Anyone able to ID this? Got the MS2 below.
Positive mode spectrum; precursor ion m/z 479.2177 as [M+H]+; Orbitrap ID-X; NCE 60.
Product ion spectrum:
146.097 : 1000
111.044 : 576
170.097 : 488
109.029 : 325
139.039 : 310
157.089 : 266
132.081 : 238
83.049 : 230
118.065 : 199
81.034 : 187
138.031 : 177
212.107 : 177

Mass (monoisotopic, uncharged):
478.2104
Q: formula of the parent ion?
C27H31N2O6+
Exercise: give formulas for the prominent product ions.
170.097 C12H12N+, 146.097 C10H12N+, 111.044 C6H7O2+
Assign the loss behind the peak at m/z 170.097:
C15H19NO6
Formula:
C27H30N2O6
How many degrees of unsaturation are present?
14
Structural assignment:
c1c(CCNC(=O)COc2coc(CN3c4ccccc4CC3C)cc2=O)ccc(OC)c1OC
